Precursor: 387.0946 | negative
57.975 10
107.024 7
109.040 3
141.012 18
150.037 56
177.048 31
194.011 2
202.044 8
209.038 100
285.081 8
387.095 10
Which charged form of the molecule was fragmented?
[M-H]-
Formula:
C18H20N4O2S2
Identify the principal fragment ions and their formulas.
209.038 C9H9N2O2S-, 177.048 C9H9N2S-, 150.037 C8H8NS-, 141.012 C5H5N2OS-, 109.040 C5H5N2O-, 107.024 C5H3N2O-
Neutral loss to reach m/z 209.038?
C9H10N2S
Notes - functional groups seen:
amide, nitrile, thioether, thiophene, pyrimidine
Tentative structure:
CCC(Sc1nc(=O)cc(C)[nH]1)C(=O)Nc1sc2c(c1C#N)CCCC2
Instrument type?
Orbitrap ID-X
Collision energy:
merged NCE 15/20/60
